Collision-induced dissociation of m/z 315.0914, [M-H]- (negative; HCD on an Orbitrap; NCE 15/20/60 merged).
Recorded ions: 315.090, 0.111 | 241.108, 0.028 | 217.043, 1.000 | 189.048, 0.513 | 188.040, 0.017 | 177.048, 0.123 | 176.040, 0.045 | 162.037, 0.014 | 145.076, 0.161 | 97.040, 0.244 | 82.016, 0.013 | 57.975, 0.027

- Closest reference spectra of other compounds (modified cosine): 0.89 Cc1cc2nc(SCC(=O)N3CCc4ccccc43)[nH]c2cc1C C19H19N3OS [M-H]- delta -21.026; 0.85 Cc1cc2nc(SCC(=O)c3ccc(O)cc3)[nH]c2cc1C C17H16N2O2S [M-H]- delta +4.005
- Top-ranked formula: C15H16N4O2S
- Parent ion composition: C15H15N4O2S-
- Top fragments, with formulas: 217.043 C11H9N2OS-; 189.048 C10H9N2S-; 177.048 C9H9N2S-; 145.076 C9H9N2-; 97.040 C4H5N2O-
- Report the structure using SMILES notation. Cc1cc(NC(=O)CSc2nc3cc(C)c(C)cc3[nH]2)no1
- State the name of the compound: 2-[(5,6-dimethyl-1H-benzimidazol-2-yl)sulfanyl]-N-(5-methyl-1,2-oxazol-3-yl)acetamide
